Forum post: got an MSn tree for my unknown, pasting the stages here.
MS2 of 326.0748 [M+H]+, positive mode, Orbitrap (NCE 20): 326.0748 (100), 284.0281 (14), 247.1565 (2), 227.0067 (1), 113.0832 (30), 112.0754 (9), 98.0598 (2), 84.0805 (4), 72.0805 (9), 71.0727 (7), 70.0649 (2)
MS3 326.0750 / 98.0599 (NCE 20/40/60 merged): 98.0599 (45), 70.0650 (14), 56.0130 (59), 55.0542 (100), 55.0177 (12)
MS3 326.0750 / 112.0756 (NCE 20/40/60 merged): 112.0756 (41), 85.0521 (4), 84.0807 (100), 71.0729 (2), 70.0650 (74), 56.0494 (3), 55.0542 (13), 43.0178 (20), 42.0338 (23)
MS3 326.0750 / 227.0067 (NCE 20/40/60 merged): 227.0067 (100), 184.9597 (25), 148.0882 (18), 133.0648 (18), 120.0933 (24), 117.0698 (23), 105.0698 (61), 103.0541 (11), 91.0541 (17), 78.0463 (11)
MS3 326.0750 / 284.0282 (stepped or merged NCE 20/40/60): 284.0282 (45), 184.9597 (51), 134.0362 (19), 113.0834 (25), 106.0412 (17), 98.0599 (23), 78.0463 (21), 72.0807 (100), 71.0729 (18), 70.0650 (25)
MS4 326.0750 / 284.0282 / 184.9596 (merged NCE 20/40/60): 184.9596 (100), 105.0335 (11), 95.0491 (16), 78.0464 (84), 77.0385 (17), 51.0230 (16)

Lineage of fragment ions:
C15H21BrNO2+, minus C10H13BrO gives C5H8NO+
C15H21BrNO2+, minus C9H11BrO gives C6H10NO+
C15H21BrNO2+, minus C5H9NO gives C10H12BrO+
C15H21BrNO2+, minus C3H6 gives C12H15BrNO2+, minus C5H9NO gives C7H6BrO+
formula	C15H20BrNO2
smiles	CC(C)c1ccc(OCC(=O)N2CCCC2)c(Br)c1
name	2-[2-bromo-4-(propan-2-yl)phenoxy]-1-(pyrrolidin-1-yl)ethanone
